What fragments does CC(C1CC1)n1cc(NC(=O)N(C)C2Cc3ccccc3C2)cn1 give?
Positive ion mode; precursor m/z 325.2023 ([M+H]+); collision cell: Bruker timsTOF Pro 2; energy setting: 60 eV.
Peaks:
69.070 2 C5H9+
82.040 5 C3H4N3+
84.056 4 C3H6N3+
91.055 30 C7H7+
110.035 35 C4H4N3O+
115.055 63 C9H7+
117.070 100 C9H9+
